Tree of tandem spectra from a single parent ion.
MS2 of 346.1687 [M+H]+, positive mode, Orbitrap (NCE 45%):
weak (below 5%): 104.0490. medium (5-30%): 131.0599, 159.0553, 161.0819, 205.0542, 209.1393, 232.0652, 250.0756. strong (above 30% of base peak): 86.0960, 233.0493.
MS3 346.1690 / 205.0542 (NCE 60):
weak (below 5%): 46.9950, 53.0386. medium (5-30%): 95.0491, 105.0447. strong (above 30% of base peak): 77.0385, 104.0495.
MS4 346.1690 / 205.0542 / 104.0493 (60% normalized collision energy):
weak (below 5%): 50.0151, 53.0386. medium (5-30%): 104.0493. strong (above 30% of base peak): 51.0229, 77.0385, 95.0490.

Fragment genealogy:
C17H24N5OS+, minus C8H15NO gives C9H9N4S+, minus C2H3N3S gives C7H6N+
What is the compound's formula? C17H23N5OS
What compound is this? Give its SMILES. CC1CCCCC1NC(=O)CSc1nnc(-c2ccccc2)n1N
